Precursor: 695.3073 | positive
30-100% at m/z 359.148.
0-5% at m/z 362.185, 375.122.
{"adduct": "[2M+Na]+", "neutral_mass": "336.1586", "formula": "C19H20N4O2", "precursor_ion": "C38H40N8NaO4+", "instrument": "Bruker timsTOF Pro 2", "collision_energy": "stepped 20/40/60 eV", "ccs": "257.2"}
